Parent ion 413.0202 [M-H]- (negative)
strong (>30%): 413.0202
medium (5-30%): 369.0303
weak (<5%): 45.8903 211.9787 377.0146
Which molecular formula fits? C19H12Cl2N4O3
Substructure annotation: lactone, benzene ring, imidazole, pyrazole, aryl chloride
Please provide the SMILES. Cc1[nH]n(-c2nc3c(Cl)c(Cl)ccc3[nH]2)c(=O)c1C1OC(=O)c2ccccc21
Instrument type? Orbitrap ID-X
Collision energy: NCE 20%
